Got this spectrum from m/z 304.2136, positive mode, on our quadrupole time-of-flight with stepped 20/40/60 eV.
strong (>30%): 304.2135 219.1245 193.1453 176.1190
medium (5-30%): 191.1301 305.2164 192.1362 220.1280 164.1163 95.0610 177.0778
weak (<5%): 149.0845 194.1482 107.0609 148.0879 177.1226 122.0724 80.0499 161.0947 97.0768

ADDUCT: [M+H]+
NEUTRAL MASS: 303.2059
PRECURSOR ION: C16H26N5O+
FRAGMENTS: 219.1245 C11H15N4O+, 193.1453 C10H17N4+, 176.1190 C10H14N3+
FORMULA: C16H25N5O
RDBE: 7
GROUPS: urea; pyrrolidine; pyrimidine
SMILES: C1CCN(c2nc(C)cc(CNC(=O)NC3CC3(C)C)n2)C1
NAME: 3-[(1S)-2,2-dimethylcyclopropyl]-1-{[6-methyl-2-(pyrrolidin-1-yl)pyrimidin-4-yl]methyl}urea
